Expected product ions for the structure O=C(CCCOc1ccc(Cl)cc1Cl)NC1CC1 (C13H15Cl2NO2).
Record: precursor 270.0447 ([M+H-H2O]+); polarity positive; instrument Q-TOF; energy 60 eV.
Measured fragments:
Product m/z: 74.015, 108.984, 123.000, 124.008, 144.961, 151.019, 158.977
relative abundance: 9, 52, 3, 2, 100, 4, 15
